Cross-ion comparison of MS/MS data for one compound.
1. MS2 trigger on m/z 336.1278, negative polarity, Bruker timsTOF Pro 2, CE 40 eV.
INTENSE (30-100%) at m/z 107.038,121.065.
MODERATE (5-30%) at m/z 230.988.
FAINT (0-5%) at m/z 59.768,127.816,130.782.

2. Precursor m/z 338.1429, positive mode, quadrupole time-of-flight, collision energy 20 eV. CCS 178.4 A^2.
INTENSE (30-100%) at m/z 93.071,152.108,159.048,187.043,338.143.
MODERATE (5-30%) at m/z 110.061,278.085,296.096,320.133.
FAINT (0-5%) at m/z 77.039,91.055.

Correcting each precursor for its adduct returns 337.1351 from 336.1278 as [M-H]-; 337.1356 from 338.1429 as [M+H]+.
Deduce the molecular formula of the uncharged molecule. C17H23NO4S. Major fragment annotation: from the [M-H]- precursor, 121.065 C8H9O-; 107.038 C6H5NO-. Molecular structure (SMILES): CCCOc1ccccc1NC(=O)C1CC12CCS(=O)(=O)CC2. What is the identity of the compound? 6,6-dioxo-N-(2-propoxyphenyl)-6lambda6-thiaspiro[2.5]octane-1-carboxamide.
